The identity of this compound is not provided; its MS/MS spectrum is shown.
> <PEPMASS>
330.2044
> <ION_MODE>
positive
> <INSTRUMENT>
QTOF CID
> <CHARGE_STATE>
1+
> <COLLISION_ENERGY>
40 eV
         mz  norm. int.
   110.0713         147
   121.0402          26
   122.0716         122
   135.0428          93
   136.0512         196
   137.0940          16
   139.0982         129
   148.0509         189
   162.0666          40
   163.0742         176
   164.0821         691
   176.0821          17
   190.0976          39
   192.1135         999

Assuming [M+H]+, subtracting the adduct gives 330.2044 - 1.0073 = 329.1971 Da for the neutral.
Candidates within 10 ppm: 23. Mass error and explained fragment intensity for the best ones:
C13H24FN7O2 -1.3 ppm, 90%
C18H26F3NO +1.4 ppm, 99%
C16H23N7O +2.2 ppm, 100%
C20H27NO3 -6.0 ppm, 99%
C20H27NO3 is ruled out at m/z 121.0402, a fragment that C16H23N7O explains as C6H5N2O+.
Top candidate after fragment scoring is C16H23N7O at +2.2 ppm with RDBE 9.
So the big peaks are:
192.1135 C10H14N3O+, loss of C6H10N4
164.0821 C8H10N3O+, loss of C8H14N4
148.0509 C7H6N3O+, loss of C9H18N4
136.0512 C6H6N3O+, loss of C10H18N4
110.0713 C5H8N3+, loss of C11H16N4O
Rough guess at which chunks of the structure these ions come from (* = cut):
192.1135 *C(=O)Nc1ccc(N(CC)CC)nc1
148.0509 *CNC(=O)Nc1ccc(*)nc1
136.0512 *NC(=O)Nc1ccc(*)nc1
110.0713 *c1nncn1C1CC1
Which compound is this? 3-[(4-cyclopropyl-4H-1,2,4-triazol-3-yl)methyl]-1-[6-(diethylamino)pyridin-3-yl]urea, C16H23N7O, SMILES CCN(CC)c1ccc(NC(=O)NCc2nncn2C2CC2)cn1.
Exact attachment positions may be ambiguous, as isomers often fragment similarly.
